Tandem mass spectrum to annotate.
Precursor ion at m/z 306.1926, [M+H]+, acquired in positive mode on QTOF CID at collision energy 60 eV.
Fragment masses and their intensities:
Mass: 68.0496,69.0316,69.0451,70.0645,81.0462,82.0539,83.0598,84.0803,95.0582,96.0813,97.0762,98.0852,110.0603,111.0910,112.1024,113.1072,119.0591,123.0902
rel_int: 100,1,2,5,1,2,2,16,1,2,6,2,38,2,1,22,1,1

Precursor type [M+H]+; M(neutral) = 306.1926 - 1.0073 = 305.1853 Da.
Of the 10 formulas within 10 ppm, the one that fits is C15H23N5O2 (+0.5 ppm, RDBE 7).
Fragment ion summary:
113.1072 C6H13N2+, loss of C9H11N3O2
110.0603 C6H8NO+, loss of C9H16N4O
97.0762 C5H9N2+, loss of C10H15N3O2
84.0803 C5H10N+, loss of C10H14N4O2
70.0645 C4H8N+, loss of C11H16N4O2
68.0496 C4H6N+, loss of C11H18N4O2
Substructure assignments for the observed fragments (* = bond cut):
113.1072 *C(C)N1CCN(*)CC1
110.0603 *Cc1c(C)noc1C
97.0762 *CN1CCN(*)CC1
Everything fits Cc1nnc(C(C)N2CCN(Cc3c(C)noc3C)CC2)o1, a C15H23N5O2 molecule.
